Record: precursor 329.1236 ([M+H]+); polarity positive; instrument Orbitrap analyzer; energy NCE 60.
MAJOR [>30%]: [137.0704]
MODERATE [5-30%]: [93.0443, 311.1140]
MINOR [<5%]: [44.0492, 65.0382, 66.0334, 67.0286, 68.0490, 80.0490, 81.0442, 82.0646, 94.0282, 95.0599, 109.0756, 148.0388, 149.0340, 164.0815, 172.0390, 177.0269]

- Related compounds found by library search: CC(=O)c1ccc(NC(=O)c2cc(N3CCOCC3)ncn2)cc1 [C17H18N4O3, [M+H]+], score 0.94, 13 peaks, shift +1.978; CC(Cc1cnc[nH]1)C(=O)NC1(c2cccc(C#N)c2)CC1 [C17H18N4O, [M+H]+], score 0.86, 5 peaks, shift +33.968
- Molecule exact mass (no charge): 328.1172
- Formula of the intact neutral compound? C16H16N4O4
- Annotated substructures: amide, benzene ring, morpholine, pyrimidine
- Compound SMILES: O=C(Nc1ccc2c(c1)OCO2)c1cc(N2CCOCC2)ncn1
